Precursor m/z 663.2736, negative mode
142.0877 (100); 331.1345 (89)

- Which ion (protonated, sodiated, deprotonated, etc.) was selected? [2M-H]-
- Assigned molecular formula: C14H24N2O5S
- What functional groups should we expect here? carboxylic acid; sulfone; urea; piperidine
- What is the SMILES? O=S1(=O)CCCCC1CNC(=O)N1CC(C)CC(C(=O)O)C1
- Instrument: Bruker timsTOF Pro 2
- Which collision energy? 40 eV
- Collision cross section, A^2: 241.9
